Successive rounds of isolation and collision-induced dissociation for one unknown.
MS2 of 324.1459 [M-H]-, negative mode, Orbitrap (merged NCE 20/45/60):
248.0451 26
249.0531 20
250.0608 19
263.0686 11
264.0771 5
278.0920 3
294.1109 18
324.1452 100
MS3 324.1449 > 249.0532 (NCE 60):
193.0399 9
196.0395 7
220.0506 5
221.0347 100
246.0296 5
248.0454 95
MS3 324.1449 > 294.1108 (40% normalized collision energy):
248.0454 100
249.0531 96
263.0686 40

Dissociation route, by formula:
C17H18N5O2- -(C3H11N2)-> C14H7N3O2-
C17H18N5O2- -(CH4N)-> C16H14N4O2-
Molecular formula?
C17H19N5O2
SMILES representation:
NCCNc1ccc(NCCN)c2c1C(=O)c1ccncc1C2=O
Identified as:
Pixantrone
